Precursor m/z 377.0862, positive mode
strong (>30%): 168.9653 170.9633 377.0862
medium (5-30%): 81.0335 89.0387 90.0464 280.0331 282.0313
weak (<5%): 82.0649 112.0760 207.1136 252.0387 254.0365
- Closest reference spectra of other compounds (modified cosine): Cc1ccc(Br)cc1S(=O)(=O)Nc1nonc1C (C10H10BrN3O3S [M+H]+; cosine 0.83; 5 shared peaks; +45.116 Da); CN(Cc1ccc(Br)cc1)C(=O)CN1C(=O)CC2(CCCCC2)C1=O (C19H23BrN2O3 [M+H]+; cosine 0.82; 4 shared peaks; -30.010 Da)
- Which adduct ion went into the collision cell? [M+H]+
- Neutral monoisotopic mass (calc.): 376.0786
- What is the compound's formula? C18H21BrN2O2
- Parent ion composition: C18H22BrN2O2+
- Annotated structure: O=C(NCc1ccco1)C1CCN(Cc2ccc(Br)cc2)CC1
- Instrument: Bruker timsTOF Pro 2
- Energy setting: 20/40/60 eV combined
- CCS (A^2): 183.8
